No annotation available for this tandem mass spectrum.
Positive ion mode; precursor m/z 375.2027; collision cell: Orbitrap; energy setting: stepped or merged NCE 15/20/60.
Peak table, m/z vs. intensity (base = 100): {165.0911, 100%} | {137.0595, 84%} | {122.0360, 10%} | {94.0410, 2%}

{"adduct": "[M+H]+", "formula": "C19H26N4O4", "smiles": "CCOc1ccc(CNC(=O)N2CCCC(c3nc(C)no3)C2)cc1OC", "name": "N-[(4-ethoxy-3-methoxyphenyl)methyl]-3-(3-methyl-1,2,4-oxadiazol-5-yl)piperidine-1-carboxamide"}
